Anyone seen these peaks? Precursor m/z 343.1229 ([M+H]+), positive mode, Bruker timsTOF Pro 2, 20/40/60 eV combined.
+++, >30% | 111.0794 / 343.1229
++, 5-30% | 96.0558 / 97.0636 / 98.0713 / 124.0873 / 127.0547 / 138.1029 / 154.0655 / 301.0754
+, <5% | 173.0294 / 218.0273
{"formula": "C17H18N4O2S", "smiles": "c12cccc3cccc(c13)S(=O)(=O)N2Cc1nnc(C)n1CCC"}
